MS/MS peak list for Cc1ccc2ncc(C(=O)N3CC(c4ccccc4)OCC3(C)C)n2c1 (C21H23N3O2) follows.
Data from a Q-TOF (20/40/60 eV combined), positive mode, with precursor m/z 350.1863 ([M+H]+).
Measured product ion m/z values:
92.0502 127 C6H6N+
128.0504 69 C9H6N+
132.0691 280 C8H8N2+
133.0767 265 C8H9N2+
146.0714 24 C8H8N3+
158.0721 61 C9H8N3+
187.0748 58 C12H11O2+
222.1154 30
251.1179 28
278.1292 363 C17H16N3O+
294.1241 44 C17H16N3O2+
350.1873 999 C21H24N3O2+
Collision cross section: 184.8
